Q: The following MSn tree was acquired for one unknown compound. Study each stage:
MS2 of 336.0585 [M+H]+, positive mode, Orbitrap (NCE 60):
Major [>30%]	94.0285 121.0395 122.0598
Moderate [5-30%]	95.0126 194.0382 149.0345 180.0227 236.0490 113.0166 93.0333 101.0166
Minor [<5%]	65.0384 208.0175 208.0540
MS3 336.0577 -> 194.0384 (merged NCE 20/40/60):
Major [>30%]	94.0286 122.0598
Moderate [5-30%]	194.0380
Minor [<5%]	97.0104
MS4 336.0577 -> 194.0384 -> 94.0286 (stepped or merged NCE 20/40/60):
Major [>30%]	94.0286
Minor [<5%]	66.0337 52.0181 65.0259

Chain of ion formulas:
C13H14N5O2S2+ -(C5H6N2OS)-> C8H8N3OS+
formula	C13H13N5O2S2
smiles	CCn1c(SCC(=O)Nc2nccs2)nnc1-c1ccco1
